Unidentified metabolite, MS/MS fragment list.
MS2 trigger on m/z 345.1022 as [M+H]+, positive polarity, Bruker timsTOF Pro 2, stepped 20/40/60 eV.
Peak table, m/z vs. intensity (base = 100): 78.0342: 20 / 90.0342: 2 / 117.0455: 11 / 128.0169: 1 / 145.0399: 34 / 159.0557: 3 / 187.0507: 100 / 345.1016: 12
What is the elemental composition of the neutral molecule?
C16H16N4O3S
Structural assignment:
COc1cc(CN(C)C(=O)c2c(-c3ccccn3)noc2C)sn1
